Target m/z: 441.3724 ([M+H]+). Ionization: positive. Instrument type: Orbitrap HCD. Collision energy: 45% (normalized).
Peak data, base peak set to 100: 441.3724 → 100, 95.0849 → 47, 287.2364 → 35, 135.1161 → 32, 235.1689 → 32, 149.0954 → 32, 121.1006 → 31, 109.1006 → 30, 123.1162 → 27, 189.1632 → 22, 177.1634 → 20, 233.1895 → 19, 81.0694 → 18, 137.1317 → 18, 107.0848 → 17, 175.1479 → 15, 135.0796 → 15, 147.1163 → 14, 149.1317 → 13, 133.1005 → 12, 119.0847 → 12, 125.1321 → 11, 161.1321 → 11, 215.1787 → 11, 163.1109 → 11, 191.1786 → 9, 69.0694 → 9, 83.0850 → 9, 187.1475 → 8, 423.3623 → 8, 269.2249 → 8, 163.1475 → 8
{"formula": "C30H48O2", "smiles": "CC1CCC2(C)CCC3(C)C(=CC(=O)C4C5(C)CCC(O)C(C)(C)C5CCC43C)C2C1C", "name": "neoilexonol", "reported_from": "Ilex goshiensis, Ilex buergeri"}
